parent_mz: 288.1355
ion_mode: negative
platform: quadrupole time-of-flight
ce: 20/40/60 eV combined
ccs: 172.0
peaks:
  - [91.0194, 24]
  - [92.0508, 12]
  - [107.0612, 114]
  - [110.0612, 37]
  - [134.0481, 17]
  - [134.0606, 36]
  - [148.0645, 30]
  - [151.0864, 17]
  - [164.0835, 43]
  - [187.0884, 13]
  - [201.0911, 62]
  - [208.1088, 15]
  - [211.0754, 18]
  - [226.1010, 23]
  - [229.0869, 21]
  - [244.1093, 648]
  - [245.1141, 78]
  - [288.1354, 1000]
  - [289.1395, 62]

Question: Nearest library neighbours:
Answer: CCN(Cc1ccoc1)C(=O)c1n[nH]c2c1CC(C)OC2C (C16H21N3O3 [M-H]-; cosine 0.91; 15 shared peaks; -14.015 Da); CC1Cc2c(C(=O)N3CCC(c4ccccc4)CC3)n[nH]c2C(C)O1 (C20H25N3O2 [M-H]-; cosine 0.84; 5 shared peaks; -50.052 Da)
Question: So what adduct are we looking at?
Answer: [M-H]-
Question: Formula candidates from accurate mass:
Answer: C15H19N3O3 (+0.5 ppm), C11H23F3NO2P (+3.2 ppm), C9H20N7O2P (+4.0 ppm), C10H19F4N3O2 (+5.0 ppm), C13H18F3N3O (+8.9 ppm); 20 CHNOPSFCl formulas within 10 ppm
Question: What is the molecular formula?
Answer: C15H19N3O3
Question: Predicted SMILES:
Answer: CC1Cc2c(C(=O)N(C)Cc3ccoc3)n[nH]c2C(C)O1
